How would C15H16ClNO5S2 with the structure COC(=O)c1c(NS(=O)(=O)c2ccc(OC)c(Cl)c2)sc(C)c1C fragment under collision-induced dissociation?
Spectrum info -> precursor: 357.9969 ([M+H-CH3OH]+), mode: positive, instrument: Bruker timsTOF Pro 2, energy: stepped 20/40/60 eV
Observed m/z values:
big peaks: 188.978,153.025. mid-size peaks: 357.997,204.972,152.017,141.011,138.001,125.987,125.030,124.022,111.000,98.019,97.011,80.050,77.039.
CCS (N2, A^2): 176.3
